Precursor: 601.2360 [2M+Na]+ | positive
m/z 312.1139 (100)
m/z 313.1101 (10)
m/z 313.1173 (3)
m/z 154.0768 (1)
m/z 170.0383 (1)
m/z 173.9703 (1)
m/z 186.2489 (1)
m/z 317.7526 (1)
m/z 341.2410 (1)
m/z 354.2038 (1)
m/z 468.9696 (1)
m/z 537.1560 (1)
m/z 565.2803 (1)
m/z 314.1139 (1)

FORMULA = C12H17F2N3O3
NAME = 2-{2-[1-(difluoromethyl)-3,5-dimethyl-1H-pyrazol-4-yl]acetamido}-2-methylpropanoic acid
SMILES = Cc1nn(C(F)F)c(C)c1CC(=O)NC(C)(C)C(=O)O
INSTRUMENT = Bruker timsTOF Pro 2
COLLISION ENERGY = 20 eV
CCS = 219.8
